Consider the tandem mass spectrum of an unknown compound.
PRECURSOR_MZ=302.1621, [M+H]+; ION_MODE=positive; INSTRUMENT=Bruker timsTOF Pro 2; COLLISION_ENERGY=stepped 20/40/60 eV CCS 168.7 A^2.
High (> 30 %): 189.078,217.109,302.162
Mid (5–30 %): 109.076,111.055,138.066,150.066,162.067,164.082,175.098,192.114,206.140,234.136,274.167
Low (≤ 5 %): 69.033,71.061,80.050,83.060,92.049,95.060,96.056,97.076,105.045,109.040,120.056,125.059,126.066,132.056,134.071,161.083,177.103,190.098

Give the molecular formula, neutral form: C15H19N5O2. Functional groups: aniline nitrogen; piperidine. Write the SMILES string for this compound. Cn1ccnc(N2CCCC(c3noc(C4CC4)n3)C2)c1=O.
